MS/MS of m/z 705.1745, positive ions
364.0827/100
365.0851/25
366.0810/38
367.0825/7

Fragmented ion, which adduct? [2M+Na]+. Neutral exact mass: 341.0931. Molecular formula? C18H16ClN3O2. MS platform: Bruker timsTOF Pro 2. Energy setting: 20/40/60 eV combined. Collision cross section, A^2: 272.7.
